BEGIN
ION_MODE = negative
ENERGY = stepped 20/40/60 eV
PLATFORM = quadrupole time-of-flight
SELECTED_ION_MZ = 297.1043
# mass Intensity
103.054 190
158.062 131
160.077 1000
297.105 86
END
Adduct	[M-H]-
Neutral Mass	298.1118
Candidate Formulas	C17H15FN2O2 (-0.6 ppm), C9H19FN4O4S (+1.6 ppm), C7H16F2N8OS (-6.7 ppm), C10H20FN2O5P (+7.3 ppm), C11H22O7S (+9.9 ppm); 39 CHNOPSFCl formulas within 10 ppm
Formula	C17H15FN2O2
Fragments	160.077 C10H10NO-; 103.054 C8H7-
Smiles	CN1CC(C(=O)Nc2ccc(F)cc2)c2ccccc2C1=O
